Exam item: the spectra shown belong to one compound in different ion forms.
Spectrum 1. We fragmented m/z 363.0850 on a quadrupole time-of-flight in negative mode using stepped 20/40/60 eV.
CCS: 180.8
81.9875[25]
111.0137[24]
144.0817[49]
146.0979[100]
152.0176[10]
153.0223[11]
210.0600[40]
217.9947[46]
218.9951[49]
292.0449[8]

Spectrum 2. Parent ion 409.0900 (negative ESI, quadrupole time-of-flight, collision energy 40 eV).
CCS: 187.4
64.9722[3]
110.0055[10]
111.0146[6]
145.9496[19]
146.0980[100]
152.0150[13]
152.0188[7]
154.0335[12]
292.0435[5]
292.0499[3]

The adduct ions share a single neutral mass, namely 364.0923 from 363.0850 as [M-H]-, 364.0918 from 409.0900 as [M+HCOO]-.
- Anyone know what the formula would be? C17H20N2O3S2
- Write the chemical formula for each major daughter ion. from the [M+HCOO]- precursor, 154.0335 C7H8NOS-, 152.0188 C7H6NOS-, 146.0980 C10H12N-, 145.9496 C4H2O2S2-, 110.0055 C5H4NS-
- Deduced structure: CCc1cccc2c1N(S(=O)(=O)c1ccc(CNC(C)=O)s1)CC2
